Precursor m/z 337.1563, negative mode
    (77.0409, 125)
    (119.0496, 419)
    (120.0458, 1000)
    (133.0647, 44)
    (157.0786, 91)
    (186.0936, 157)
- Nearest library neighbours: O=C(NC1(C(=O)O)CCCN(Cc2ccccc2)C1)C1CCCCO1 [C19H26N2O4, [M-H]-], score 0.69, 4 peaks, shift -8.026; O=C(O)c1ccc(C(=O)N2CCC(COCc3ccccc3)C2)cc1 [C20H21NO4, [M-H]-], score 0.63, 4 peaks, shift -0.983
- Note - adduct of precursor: [M-H]-
- Formula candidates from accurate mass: C15H25F3N2OS (-1.2 ppm), C20H22N2O3 (+1.6 ppm), C13H27FN4OS2 (+7.5 ppm); 45 CHNOPSFCl formulas within 10 ppm
- Predicted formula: C20H22N2O3
- Top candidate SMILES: O=C(NCC1(NC(=O)c2ccccc2)CCOCC1)c1ccccc1
- Proper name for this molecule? N-{4-[(phenylformamido)methyl]oxan-4-yl}benzamide
- Instrument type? Bruker timsTOF Pro 2
- Energy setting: 60 eV
- CCS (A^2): 185.3
